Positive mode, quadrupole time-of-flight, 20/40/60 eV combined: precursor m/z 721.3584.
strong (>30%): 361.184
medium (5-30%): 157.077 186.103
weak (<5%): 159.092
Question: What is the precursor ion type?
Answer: [2M+H]+
Question: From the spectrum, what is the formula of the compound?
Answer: C19H22F2N4O
Question: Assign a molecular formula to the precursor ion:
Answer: C38H45F4N8O2+
Question: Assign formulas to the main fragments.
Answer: 361.184 C19H23F2N4O+; 186.103 C11H12N3+; 157.077 C7H10FN2O+
Question: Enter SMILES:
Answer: O=C(NC1CCC(C(F)F)CC1)N1Cc2cnn(-c3ccccc3)c2C1
